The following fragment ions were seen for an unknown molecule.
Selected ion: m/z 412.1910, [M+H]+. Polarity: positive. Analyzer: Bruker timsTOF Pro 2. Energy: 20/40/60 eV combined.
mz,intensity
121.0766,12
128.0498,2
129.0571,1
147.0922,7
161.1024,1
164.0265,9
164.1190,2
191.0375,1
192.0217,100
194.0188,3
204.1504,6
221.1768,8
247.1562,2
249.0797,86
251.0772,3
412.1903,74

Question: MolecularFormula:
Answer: C22H26ClN5O
Question: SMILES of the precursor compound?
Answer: Cc1[nH]c2ccc(Cl)cc2c1C(=O)NC(C)CN1CCN(c2ccccn2)CC1
